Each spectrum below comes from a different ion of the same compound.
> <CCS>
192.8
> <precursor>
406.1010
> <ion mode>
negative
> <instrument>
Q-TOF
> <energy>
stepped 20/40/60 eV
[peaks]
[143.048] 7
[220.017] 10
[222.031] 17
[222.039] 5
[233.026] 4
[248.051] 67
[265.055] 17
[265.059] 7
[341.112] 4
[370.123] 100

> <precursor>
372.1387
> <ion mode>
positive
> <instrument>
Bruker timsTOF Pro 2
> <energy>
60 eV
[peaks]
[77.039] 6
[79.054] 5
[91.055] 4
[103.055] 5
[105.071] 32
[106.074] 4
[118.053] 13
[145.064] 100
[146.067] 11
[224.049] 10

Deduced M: 371.1316 from 406.1010 as [M+Cl]-, 371.1314 from 372.1387 as [M+H]+.
Q: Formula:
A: C19H21N3O3S
Q: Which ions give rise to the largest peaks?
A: from the [M+Cl]- precursor, 370.123 C19H20N3O3S-
Q: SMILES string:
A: Cc1ccccc1CC(CO)Nc1ncnc2ccc(S(C)(=O)=O)cc12
